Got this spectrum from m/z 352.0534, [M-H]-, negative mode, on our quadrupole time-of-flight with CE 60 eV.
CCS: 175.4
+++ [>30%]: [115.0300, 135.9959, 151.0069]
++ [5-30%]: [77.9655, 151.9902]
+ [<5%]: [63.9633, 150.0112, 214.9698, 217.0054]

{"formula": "C15H16ClN3O3S", "smiles": "O=S(=O)(NC1CCC(=O)NC12CCC2)c1cccc(Cl)c1C#N"}
